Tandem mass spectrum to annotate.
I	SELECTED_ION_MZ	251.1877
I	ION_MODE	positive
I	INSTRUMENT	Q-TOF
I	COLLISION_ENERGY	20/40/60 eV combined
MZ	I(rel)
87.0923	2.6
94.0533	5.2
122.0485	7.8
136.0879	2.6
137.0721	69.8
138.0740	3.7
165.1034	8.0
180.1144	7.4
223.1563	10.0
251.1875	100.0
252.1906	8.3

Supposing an [M+H]+ ion, M works out to 251.1877 - 1.0073 = 250.1804 Da.
10 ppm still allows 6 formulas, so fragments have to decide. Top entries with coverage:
C10H23FN4O2 -0.3 ppm, 2%
C11H27N2O2P -2.4 ppm, 2%
C13H22N4O +4.2 ppm, 90%
C12H26O5 +9.6 ppm, 8%
m/z 137.0721 unexplained by C12H26O5; explained by C13H22N4O as C7H9N2O+.
Consensus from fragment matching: C13H22N4O (+4.2 ppm error, RDBE 5).
Main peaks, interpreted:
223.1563 C11H19N4O+, loss of ethylene (C2H4)
180.1144 C9H14N3O+, loss of C4H9N
165.1034 C9H13N2O+, loss of C4H10N2
137.0721 C7H9N2O+, loss of C6H14N2
122.0485 C6H6N2O+, loss of C7H17N2
94.0533 C5H6N2+, loss of C8H17N2O
Substructure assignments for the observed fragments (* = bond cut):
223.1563 *n1nc(C(C)C)cc1C(=O)N1CCNCC1
180.1144 *N(*)C(=O)c1cc(C(C)C)nn1CC
165.1034 *C(=O)c1cc(C(C)C)nn1CC
137.0721 *C(=O)c1cc(C(C)C)nn1*
Result: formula C13H22N4O, SMILES CCn1nc(C(C)C)cc1C(=O)N1CCNCC1
Caveat: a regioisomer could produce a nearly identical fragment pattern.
